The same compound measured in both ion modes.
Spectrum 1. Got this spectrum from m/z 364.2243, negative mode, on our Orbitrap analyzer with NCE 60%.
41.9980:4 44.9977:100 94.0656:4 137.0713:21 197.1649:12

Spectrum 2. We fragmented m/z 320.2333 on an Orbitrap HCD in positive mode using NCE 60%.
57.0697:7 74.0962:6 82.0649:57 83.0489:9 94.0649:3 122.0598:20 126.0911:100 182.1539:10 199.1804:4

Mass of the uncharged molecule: 319.2261 from 364.2243 as [M+HCOO]-, 319.2260 from 320.2333 as [M+H]+.
Q: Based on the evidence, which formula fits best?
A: C18H29N3O2
Q: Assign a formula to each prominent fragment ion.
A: from the [M+H]+ precursor, 182.1539 C11H20NO+; 126.0911 C7H12NO+; 122.0598 C7H8NO+; 83.0489 C5H7O+; 82.0649 C5H8N+
Q: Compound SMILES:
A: CCCCNC(=O)CC1CCN(C(=O)c2[nH]c(C)cc2C)CC1
